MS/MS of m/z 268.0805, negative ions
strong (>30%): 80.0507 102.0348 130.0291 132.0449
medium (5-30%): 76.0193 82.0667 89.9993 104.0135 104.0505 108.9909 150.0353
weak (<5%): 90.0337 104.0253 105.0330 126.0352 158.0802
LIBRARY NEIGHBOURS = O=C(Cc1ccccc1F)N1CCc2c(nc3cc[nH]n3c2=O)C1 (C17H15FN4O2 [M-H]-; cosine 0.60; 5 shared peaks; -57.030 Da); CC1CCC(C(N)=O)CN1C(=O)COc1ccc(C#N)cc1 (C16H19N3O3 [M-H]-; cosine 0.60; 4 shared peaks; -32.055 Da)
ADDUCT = [M-H]-
FORMULA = C10H14F3NO4
SMILES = COCC1(C(=O)O)CCCN1C(=O)CC(F)(F)F
INSTRUMENT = Bruker timsTOF Pro 2
COLLISION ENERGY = 60 eV
CCS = 151.3
